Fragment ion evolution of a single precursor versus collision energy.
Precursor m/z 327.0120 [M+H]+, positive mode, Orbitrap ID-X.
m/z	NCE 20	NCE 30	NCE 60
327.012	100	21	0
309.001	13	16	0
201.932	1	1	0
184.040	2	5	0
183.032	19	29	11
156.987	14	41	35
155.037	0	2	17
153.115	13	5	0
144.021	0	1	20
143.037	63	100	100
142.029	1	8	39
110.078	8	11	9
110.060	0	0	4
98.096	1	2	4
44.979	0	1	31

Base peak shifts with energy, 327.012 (C14H13Cl2N2OS+) first, then 143.037 (C6H8ClN2+) at the top of the ramp.
MS2 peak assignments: 309.001 C14H11Cl2N2S+; 183.032 C8H8ClN2O+; 156.987 C7H6ClS+; 155.037 C7H8ClN2+; 143.037 C6H8ClN2+; 44.979 CHS+
Candidate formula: C14H12Cl2N2OS
Structural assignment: Cc1nc(NC(=O)CSc2ccc(Cl)cc2)ccc1Cl
Best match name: N-(5-chloro-6-methyl-2-pyridinyl)-2-[(4-chlorophenyl)sulfanyl]acetamide
